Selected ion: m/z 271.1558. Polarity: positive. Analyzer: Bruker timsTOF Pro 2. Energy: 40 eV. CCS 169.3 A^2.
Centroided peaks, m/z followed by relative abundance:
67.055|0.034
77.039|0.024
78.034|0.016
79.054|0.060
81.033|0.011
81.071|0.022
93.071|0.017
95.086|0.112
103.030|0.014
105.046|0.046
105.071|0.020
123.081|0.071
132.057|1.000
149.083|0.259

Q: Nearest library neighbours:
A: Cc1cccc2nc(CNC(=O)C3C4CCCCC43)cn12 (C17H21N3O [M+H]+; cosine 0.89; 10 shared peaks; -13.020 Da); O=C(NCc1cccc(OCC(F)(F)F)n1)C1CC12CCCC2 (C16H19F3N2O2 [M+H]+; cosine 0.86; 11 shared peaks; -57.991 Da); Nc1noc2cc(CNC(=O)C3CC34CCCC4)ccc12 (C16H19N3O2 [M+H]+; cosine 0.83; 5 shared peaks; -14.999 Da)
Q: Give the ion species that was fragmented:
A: [M+H]+
Q: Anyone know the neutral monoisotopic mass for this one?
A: 270.1481
Q: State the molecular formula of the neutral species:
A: C15H18N4O
Q: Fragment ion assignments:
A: 149.083 C7H9N4+, 132.057 C7H6N3+, 123.081 C8H11O+, 95.086 C7H11+, 79.054 C6H7+, 67.055 C5H7+
Q: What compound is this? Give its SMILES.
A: O=C(NCc1nc2cccnc2[nH]1)C1CC12CCCC2
